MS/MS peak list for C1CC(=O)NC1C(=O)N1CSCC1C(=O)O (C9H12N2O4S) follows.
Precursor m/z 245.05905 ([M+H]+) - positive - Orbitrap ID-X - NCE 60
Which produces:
41.03845 [4] (C3H5+)
44.04937 [2] (C2H6N+)
56.04928 [17] (C3H6N+)
58.99476 [6] (C2H3S+)
61.01042 [18] (C2H5S+)
79.02097 [3] (C2H7OS+)
84.04412 [100] (C4H6NO+)
88.02126 [66] (C3H6NS+)
97.00736 [8]
134.02696 [5] (C4H8NO2S+)
